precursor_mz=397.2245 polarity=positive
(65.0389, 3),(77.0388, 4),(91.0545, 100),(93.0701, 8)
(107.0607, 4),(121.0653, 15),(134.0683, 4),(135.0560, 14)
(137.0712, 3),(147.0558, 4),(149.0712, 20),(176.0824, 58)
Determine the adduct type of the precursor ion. [M+H]+. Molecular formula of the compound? C22H28N4O3. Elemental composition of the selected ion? C22H29N4O3+. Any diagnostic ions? 91.0545 = benzyl/tropylium; 77.0388 = phenyl. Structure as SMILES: COc1ccccc1COC1CCN(Cc2nc(N)c3c(C)c(C)oc3n2)CC1. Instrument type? Bruker timsTOF Pro 2. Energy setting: 60 eV. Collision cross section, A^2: 206.4.
